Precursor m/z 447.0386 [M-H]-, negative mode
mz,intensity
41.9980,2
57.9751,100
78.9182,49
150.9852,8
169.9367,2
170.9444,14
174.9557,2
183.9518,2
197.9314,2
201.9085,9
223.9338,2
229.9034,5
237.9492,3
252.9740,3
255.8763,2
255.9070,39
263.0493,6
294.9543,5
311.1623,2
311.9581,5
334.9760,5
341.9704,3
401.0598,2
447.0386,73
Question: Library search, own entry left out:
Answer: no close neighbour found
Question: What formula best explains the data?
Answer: C20H21BrN2O3S
Question: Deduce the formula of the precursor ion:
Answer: C20H20BrN2O3S-
Question: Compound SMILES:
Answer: O=C(NC(=S)N1CCOCC1)c1ccc(OCCc2ccccc2)c(Br)c1
Question: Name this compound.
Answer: 3-bromo-N-(4-morpholinylcarbothioyl)-4-(2-phenylethoxy)benzamide
Question: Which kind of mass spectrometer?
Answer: Orbitrap ID-X
Question: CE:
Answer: stepped or merged NCE 20/45/60
